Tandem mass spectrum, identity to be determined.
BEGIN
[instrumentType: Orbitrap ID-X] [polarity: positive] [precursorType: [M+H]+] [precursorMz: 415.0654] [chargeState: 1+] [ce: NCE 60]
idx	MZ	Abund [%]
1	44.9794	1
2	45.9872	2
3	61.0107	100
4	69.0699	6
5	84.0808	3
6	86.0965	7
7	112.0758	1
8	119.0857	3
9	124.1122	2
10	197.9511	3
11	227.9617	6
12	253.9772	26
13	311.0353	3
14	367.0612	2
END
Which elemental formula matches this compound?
C18H20Cl2N2O3S
Can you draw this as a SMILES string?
CSCCC(C(=O)N1CCCCC1)N1C(=O)c2cc(Cl)c(Cl)cc2C1=O
Compound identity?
5,6-dichloro-2-[3-(methylsulfanyl)-1-(1-piperidinylcarbonyl)propyl]-1H-isoindole-1,3(2H)-dione
